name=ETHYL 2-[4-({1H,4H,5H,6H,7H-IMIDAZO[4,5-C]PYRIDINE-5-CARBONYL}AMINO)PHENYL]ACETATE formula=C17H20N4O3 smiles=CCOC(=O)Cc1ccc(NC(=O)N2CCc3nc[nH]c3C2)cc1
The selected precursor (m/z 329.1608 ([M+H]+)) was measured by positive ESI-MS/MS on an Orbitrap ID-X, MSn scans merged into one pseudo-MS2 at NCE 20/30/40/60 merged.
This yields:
- tall, 30-100%: 80.0493; 95.0602; 107.0602; 124.0868; 150.0661; 329.1609
- medium, 5-30%: 53.0385; 94.0524
